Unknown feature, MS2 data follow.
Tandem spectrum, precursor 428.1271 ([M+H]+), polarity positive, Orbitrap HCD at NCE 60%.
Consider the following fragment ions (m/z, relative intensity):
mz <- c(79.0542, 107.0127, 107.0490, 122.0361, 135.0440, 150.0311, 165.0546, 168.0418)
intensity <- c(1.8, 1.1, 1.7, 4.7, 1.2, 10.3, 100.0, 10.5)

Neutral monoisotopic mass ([M+H]+): 428.1271 - 1.0073 = 427.1198 Da
Formula: C21H21N3O5S, -0.9 ppm, RDBE 13 (one of 108 candidates at 5 ppm).
Consistent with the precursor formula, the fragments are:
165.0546 C9H9O3+, loss of C12H13N3O2S
150.0311 C8H6O3+, loss of C13H16N3O2S
122.0361 C7H6O2+, loss of C14H16N3O3S
Fragmentation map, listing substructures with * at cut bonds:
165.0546 *C(=O)c1c(OC)cccc1OC
Verdict: N-(4-(6-(ethylsulfonyl)pyridazin-3-yl)phenyl)-2,6-dimethoxybenzamide, formula C21H21N3O5S, SMILES CCS(=O)(=O)c1ccc(-c2ccc(NC(=O)c3c(OC)cccc3OC)cc2)nn1.
